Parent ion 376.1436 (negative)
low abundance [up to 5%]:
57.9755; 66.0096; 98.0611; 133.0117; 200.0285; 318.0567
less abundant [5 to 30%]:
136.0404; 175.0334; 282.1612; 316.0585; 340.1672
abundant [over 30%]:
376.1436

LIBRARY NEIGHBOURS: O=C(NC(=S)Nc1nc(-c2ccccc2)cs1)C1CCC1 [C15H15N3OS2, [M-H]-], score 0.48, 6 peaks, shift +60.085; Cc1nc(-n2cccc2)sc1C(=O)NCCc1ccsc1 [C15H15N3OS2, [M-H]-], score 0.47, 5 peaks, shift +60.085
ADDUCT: [M+Cl]-
CANDIDATE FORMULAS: C10H25FN7O3P (+0.4 ppm), C19H23N3O3 (+0.8 ppm), C15H27F3NO2P (+3.1 ppm); 21 CHNOPSFCl formulas within 5 ppm
FORMULA: C19H23N3O3
FRAGMENTS: 340.1672 C19H22N3O3-, 282.1612 C17H20N3O-, 98.0611 C5H8NO-
NEUTRAL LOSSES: ClH (hydrogen chloride) to 340.1672
SMILES: Cc1cccc(OCC(=O)NCCCNC(=O)c2ccc(C)nc2)c1
INSTRUMENT: Orbitrap ID-X, MSn scans merged into one pseudo-MS2
COLLISION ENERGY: merged NCE 15/20/40/60
